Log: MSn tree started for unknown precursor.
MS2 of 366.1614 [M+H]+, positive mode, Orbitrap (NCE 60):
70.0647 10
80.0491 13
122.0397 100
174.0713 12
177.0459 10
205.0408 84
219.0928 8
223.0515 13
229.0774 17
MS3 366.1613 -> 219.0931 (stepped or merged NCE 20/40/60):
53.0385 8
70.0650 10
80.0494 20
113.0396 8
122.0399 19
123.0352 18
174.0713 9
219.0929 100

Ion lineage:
C21H21FN3O2+ -(C9H9NO)-> C12H12FN2O+
{"formula": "C21H20FN3O2", "smiles": "CCCOc1cn(-c2ccc(F)cc2)nc1C(=O)N1CCc2ccccc21"}
